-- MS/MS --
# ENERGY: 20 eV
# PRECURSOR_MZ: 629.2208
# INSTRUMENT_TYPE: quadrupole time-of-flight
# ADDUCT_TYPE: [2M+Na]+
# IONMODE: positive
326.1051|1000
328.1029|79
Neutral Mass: 303.1154
Formula: C14H17N5OS
Precursor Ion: C28H34N10NaO2S2+
